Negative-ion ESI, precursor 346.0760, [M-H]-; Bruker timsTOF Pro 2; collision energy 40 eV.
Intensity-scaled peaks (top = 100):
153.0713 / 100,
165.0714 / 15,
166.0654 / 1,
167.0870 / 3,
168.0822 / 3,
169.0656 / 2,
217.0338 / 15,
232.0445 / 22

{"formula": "C17H17NO5S", "smiles": "O=C(O)C1(NS(=O)(=O)c2ccccc2-c2ccccc2)CCOC1", "name": "3-{[1,1'-biphenyl]-2-sulfonamido}oxolane-3-carboxylic acid"}
